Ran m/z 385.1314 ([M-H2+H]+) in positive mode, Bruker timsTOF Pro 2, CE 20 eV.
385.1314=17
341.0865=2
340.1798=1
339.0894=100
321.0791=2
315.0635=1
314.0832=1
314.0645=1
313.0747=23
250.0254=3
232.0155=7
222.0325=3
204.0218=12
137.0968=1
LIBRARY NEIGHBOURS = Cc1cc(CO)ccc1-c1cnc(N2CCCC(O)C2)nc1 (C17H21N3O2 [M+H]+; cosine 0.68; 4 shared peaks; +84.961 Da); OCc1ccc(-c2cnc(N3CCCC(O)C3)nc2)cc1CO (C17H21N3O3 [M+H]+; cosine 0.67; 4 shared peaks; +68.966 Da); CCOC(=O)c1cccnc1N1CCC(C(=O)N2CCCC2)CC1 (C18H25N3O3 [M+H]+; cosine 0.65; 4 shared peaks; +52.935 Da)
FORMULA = C21H23ClN2O3
FRAGMENTS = 339.0894 C19H16ClN2O2+; 313.0747 C17H14ClN2O2+; 232.0155 C12H7ClNO2+; 204.0218 C11H7ClNO+
SMILES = CCOC1CC2(CCN(C(=O)c3cccc(Oc4ccc(Cl)cc4)n3)C2)C1
